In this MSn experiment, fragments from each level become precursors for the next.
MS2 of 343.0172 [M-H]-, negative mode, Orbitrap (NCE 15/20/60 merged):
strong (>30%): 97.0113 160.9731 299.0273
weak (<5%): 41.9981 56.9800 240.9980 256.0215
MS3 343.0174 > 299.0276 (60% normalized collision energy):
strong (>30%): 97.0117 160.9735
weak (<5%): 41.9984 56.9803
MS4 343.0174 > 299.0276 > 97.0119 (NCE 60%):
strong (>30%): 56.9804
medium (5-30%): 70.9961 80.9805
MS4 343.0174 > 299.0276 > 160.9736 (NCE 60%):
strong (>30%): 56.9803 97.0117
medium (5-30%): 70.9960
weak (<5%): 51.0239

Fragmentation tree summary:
C11H11N4O5S2- -(CO2)-> C10H11N4O3S2- -(C5H6N4O3S)-> C5H5S-
C11H11N4O5S2- -(CO2)-> C10H11N4O3S2- -(C5H6N4O)-> C5H5O2S2-
Formula	C11H12N4O5S2
Smiles	Cc1cc(S(=O)(=O)Nc2cnn(CC(N)=O)c2)sc1C(=O)O
Name	5-{[1-(carbamoylmethyl)-1H-pyrazol-4-yl]sulfamoyl}-3-methylthiophene-2-carboxylic acid
